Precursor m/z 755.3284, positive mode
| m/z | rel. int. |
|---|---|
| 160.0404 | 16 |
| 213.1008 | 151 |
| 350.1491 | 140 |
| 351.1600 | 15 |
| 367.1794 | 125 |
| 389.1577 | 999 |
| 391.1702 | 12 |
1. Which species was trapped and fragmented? [2M+Na]+
2. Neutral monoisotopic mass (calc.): 366.1692
3. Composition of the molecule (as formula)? C20H22N4O3
4. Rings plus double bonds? 12
5. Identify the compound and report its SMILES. CC(=O)Nc1cccc2c1CCN(C(=O)Nc1ccc(C)c(C(N)=O)c1)C2
6. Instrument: Bruker timsTOF Pro 2
7. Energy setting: stepped 20/40/60 eV
8. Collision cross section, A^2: 258.0
